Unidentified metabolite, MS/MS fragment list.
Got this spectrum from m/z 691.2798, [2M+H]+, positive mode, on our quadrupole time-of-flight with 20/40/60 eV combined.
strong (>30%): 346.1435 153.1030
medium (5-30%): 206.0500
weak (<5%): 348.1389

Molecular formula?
C17H20ClN5O
Inferred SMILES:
Cn1c(CN2CCCC3C(=O)NCC32)nnc1-c1ccc(Cl)cc1
